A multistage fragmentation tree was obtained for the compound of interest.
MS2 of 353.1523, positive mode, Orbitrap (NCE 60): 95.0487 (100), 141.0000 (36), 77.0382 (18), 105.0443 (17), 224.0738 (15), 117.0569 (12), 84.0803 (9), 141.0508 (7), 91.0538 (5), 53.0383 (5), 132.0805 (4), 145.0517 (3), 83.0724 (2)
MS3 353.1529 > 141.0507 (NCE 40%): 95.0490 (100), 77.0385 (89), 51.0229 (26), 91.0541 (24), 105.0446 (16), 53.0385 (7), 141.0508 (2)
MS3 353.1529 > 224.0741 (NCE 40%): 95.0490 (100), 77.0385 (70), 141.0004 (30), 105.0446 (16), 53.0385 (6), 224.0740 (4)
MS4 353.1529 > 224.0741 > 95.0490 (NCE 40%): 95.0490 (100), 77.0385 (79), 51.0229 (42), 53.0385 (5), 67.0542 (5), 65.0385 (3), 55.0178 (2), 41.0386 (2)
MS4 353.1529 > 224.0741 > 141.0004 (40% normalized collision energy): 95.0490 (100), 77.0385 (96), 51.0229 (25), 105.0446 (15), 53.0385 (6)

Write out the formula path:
C17H25N2O4S+ -(C6H11NO2)-> C11H14NO2S+ -(C5H7NOS)-> C6H7O+
C17H25N2O4S+ -(C6H11NO2)-> C11H14NO2S+ -(C5H9N)-> C6H5O2S+
- What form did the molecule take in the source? [M+H]+
- Which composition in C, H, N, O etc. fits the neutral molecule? C17H24N2O4S
- Elucidated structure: O=C(NCC1CCCO1)C1CCCCN1S(=O)(=O)c1ccccc1
